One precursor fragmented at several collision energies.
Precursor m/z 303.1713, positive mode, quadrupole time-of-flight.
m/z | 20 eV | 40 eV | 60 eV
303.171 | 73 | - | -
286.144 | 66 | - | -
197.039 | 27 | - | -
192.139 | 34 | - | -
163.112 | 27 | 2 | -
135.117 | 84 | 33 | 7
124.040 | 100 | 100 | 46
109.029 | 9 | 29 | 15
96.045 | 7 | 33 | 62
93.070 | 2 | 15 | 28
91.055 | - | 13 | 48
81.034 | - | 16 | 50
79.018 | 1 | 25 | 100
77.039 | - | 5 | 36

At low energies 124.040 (C6H6NO2+) dominates the spectrum; 79.018 (C5H3O+) does so at high energies.
Precursor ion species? [M+H-H2O]+. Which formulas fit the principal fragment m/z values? 286.144 C17H20NO3+; 192.139 C12H18NO+; 163.112 C11H15O+; 135.117 C10H15+; 124.040 C6H6NO2+; 109.029 C6H5O2+; 96.045 C5H6NO+; 93.070 C7H9+. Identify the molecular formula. C17H24N2O4. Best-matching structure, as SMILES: NC(=O)c1ccc(CNC(=O)C2CC(O)(C3CCCCC3)C2)o1. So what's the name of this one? 5-{[(3-cyclohexyl-3-hydroxycyclobutyl)formamido]methyl}furan-2-carboxamide.
